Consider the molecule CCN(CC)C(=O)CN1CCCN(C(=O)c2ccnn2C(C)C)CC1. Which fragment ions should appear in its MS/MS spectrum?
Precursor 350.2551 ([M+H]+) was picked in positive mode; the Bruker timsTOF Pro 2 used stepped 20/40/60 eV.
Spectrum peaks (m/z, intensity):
95.0246,59 [C4H3N2O+]
137.0717,18 [C7H9N2O+]
152.0828,7 [C7H10N3O+]
164.0827,79 [C8H10N3O+]
194.1297,6 [C10H16N3O+]
206.1298,88 [C11H16N3O+]
249.1720,94 [C13H21N4O+]
308.2091,5 [C15H26N5O2+]
350.2555,100 [C18H32N5O2+]
Collision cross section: 188.4
